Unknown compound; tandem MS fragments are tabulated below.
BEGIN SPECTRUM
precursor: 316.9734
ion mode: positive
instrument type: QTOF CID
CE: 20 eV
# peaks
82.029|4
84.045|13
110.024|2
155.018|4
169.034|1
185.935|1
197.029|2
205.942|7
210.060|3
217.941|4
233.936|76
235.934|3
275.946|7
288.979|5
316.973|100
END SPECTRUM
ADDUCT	[M+H]+
FORMULA	C11H7BrF2N2O2
SMILES	Cc1cc(C(=O)Nc2cc(F)cc(F)c2Br)on1
